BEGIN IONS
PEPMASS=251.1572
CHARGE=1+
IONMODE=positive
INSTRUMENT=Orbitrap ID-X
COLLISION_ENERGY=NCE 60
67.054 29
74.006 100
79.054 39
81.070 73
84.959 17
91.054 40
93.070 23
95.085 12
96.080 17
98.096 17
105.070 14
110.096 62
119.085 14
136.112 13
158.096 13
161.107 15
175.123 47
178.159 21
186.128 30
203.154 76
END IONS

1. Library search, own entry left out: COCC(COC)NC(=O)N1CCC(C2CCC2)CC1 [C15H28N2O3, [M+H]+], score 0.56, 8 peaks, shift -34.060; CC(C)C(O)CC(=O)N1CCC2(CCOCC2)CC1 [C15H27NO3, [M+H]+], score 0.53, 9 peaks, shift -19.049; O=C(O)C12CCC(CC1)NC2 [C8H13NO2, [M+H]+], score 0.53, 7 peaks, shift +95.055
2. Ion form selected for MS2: [M+H]+
3. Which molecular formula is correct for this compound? C14H22N2S
4. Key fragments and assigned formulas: 203.154 C13H19N2+; 81.070 C6H9+; 74.006 C2H4NS+
5. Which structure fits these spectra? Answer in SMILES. CSC1=NC2(CCCCC2)C2=C(CCCC2)N1
